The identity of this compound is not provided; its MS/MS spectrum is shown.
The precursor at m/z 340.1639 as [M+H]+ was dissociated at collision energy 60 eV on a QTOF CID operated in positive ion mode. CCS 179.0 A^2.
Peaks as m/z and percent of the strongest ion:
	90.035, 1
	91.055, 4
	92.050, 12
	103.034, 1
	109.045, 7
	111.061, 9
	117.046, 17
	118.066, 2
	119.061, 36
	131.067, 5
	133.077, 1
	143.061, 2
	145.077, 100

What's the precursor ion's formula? C17H21F3N3O+. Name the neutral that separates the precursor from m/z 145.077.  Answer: C8H12F3NO. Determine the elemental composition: C17H20F3N3O. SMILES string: Cc1cccc2nc(CNC(=O)C3CCCC(C(F)(F)F)C3)cn12.
